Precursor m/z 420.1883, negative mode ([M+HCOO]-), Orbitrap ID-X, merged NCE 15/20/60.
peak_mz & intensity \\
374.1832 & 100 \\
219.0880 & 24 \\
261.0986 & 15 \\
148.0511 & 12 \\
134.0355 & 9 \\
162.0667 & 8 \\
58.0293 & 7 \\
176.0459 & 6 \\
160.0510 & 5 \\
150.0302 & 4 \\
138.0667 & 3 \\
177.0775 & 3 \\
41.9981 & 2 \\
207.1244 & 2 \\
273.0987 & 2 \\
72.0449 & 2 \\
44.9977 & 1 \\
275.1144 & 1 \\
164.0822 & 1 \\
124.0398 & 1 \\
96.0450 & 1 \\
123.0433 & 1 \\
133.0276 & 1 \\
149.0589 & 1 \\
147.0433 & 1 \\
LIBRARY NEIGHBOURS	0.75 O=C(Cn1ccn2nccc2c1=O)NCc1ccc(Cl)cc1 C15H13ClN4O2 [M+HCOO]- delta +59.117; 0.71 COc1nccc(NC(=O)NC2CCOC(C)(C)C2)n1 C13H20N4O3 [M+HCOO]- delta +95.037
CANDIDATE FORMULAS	C13H26ClN9O2 (+0.8 ppm), C16H27F2N5OS (-0.9 ppm), C18H25N5O4 (-1.5 ppm), C15H31F2NO5S (+2.7 ppm); 28 CHNOPSFCl formulas within 5 ppm
FORMULA	C18H25N5O4
NEUTRAL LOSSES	CH2O2 (formic acid from the adduct) to 374.1832
SMILES	COc1ccc(NC(=O)C2CCNC(=O)C2)c(N2CCN(C(C)=O)CC2)n1
